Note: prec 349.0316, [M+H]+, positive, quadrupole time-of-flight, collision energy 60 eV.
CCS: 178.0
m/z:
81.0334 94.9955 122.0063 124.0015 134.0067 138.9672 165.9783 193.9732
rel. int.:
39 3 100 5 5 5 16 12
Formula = C15H12N2O4S2
Smiles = O=C(COC(=O)c1csc(-c2cccs2)n1)NCc1ccco1
Name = {[(furan-2-yl)methyl]carbamoyl}methyl 2-(thiophen-2-yl)-1,3-thiazole-4-carboxylate
